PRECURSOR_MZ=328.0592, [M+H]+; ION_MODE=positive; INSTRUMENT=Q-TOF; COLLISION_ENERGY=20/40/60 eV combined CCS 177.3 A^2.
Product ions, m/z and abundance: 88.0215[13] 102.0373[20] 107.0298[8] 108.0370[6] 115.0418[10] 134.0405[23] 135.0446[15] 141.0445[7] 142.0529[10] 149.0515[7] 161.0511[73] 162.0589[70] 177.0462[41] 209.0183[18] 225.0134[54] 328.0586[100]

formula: C13H14FN3O2S2
smiles: O=S(=O)(c1ccc(-n2cccn2)c(F)c1)N1CCSCC1
